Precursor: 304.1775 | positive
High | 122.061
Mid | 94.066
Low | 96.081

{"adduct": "[M+H]+", "candidate_formulas": "C7H23ClFN9O (+1.4 ppm), C12H22FN5O3 (-1.5 ppm), C15H21N5O2 (+2.3 ppm), C12H25ClF3N3 (+4.3 ppm); 14 CHNOPSFCl formulas within 10 ppm", "formula": "C15H21N5O2", "fragments": "122.061 C7H8NO+, 94.066 C6H8N+", "smiles": "Cc1ccc(C(=O)N2CCCC(O)(Cn3ccnn3)C2)n1C", "instrument": "Bruker timsTOF Pro 2", "collision_energy": "40 eV", "ccs": "167.4"}
